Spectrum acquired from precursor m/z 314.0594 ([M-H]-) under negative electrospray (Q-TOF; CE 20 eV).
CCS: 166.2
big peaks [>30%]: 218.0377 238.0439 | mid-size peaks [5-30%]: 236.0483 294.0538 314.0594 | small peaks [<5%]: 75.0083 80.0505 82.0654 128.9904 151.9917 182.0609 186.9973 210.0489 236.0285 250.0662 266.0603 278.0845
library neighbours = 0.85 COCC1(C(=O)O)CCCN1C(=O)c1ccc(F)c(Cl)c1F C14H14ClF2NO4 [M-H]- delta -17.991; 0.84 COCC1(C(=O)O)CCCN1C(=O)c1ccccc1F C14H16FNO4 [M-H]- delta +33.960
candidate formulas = C14H15ClFNO4 (-2.2 ppm), C15H13N3O3S (-3.4 ppm), C8H19ClN5O2PS (-6.0 ppm), C10H16F3N3OS2 (-6.4 ppm), C10H13N5O5S (+9.3 ppm); 64 CHNOPSFCl formulas within 10 ppm
formula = C14H15ClFNO4
neutral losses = FH (hydrogen fluoride) to 294.0538
smiles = c1c(Cl)ccc(C(=O)N2CCCC2(COC)C(=O)O)c1F
